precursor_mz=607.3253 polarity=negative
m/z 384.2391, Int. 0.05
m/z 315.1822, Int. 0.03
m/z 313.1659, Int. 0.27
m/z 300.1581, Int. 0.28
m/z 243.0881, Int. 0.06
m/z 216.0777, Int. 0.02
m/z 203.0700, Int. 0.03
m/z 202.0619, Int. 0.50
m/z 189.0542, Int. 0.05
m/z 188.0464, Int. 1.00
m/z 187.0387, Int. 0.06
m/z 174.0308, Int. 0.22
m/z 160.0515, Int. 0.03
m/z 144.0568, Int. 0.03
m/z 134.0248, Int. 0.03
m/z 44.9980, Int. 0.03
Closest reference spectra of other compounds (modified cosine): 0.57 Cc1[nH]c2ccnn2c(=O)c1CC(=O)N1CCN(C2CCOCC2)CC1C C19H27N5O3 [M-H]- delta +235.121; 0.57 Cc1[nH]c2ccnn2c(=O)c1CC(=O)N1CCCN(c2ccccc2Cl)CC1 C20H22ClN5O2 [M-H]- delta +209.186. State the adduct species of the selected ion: [M+HCOO]-. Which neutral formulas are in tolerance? C23H44ClFN10O3 (+0.1 ppm), C31H42N6O4 (+0.6 ppm), C24H48F2N2O10 (-1.1 ppm), C21H48FN6O8P (+2.8 ppm), C25H51N6O2PS2 (+3.3 ppm); 123 CHNOPSFCl formulas within 5 ppm. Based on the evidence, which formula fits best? C31H42N6O4. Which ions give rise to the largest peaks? 315.1822 C17H23N4O2-, 202.0619 C10H8N3O2-, 188.0464 C9H6N3O2-, 187.0387 C9H5N3O2-. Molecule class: Diazinanes / Piperazines. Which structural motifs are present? methoxy; tertiary amine; urea; benzene ring; piperidine; piperazine; pyrimidine. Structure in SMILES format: COc1cc2c(N3CCN(C(=O)Nc4ccc(OC(C)C)cc4)CC3)ncnc2cc1OCCCN1CCCCC1. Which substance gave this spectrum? Tandutinib. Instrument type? Orbitrap ID-X. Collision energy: NCE 60.
